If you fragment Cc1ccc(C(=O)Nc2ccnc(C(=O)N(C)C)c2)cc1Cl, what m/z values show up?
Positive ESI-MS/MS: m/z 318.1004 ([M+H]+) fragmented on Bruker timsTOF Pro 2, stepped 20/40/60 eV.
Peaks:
strong (>30%): 125.016 [C7H6Cl+] 153.011 [C8H6ClO+] 318.101 [C16H17ClN3O2+]
medium (5-30%): 89.039 [C7H5+] 167.082 245.049 [C13H10ClN2O+]
weak (<5%): 94.029 273.044 [C14H10ClN2O2+]
